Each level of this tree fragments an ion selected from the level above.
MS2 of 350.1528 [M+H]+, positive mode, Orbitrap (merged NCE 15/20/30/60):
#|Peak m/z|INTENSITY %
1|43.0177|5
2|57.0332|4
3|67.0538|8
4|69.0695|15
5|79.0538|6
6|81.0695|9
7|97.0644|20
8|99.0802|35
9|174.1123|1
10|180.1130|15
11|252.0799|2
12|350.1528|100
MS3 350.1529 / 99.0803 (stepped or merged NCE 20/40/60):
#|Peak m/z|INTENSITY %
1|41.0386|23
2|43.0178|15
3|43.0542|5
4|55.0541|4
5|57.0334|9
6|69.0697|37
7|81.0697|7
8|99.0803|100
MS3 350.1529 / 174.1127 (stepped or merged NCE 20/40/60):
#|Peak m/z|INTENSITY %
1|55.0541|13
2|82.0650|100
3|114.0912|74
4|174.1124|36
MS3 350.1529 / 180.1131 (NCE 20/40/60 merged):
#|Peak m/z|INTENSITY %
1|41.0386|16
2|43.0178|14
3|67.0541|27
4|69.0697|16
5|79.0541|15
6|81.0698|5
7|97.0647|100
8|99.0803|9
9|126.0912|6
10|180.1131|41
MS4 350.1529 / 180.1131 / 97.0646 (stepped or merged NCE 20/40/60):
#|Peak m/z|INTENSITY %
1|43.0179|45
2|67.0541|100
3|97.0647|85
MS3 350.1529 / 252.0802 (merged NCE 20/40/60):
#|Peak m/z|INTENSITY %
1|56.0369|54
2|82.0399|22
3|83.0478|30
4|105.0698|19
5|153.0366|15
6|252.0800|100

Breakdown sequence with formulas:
C17H24N3O3S+, minus C11H13N3O2S gives C6H11O+
C17H24N3O3S+, minus C8H10O2S gives C9H14N3O+, minus C3H5N3 gives C6H9O+
C17H24N3O3S+, minus C6H10O gives C11H14N3O2S+
Formula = C17H23N3O3S
Smiles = Cc1ccc(C)c(S(=O)(=O)Nc2cnn(CC3CCOCC3)c2)c1
